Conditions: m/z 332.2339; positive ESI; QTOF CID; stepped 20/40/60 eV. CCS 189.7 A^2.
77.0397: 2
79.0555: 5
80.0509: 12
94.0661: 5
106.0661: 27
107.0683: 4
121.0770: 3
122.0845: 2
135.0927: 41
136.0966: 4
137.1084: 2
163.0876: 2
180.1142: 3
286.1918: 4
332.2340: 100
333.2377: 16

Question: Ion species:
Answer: [M+H]+
Question: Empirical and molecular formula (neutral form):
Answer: C19H29N3O2
Question: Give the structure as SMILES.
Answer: CCOC1CC(NC(=O)N(C)C(C)c2ccncc2)C12CCCC2
